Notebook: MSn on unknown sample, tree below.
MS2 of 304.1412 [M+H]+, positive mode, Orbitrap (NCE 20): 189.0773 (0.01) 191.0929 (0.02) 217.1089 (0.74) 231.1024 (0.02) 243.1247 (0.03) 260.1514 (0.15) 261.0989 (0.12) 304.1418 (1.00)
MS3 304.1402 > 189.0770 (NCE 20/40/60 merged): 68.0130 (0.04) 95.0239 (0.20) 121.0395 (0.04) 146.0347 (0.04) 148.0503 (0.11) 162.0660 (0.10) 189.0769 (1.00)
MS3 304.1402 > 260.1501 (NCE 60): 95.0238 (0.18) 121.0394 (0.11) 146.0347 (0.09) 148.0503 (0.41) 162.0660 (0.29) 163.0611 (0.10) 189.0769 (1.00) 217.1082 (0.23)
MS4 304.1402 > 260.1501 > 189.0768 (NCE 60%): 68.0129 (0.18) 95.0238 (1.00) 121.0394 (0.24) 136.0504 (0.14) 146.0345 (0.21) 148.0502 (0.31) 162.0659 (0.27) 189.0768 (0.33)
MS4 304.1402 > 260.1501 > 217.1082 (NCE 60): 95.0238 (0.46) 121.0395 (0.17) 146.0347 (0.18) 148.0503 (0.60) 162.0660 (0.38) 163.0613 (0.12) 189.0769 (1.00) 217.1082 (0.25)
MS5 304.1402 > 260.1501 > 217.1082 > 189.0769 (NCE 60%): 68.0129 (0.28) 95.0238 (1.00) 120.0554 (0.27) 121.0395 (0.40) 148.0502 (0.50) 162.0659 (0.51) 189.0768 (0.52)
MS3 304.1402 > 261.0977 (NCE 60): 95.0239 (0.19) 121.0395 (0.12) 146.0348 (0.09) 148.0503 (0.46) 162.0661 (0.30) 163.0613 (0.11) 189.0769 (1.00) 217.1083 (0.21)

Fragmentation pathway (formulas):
C14H18N5O3+ -(C5H9NO2)-> C9H9N4O+
C14H18N5O3+ -(CO2)-> C13H18N5O+ -(C4H9N)-> C9H9N4O+
C14H18N5O3+ -(CO2)-> C13H18N5O+ -(C2H5N)-> C11H13N4O+ -(C2H4)-> C9H9N4O+
C14H18N5O3+ -(C2H5N)-> C12H13N4O3+
formula: C14H17N5O3
class: Piperazines
smiles: CCn1cc(C(=O)O)c(=O)c2cnc(N3CCNCC3)nc21
name: pipemidic acid
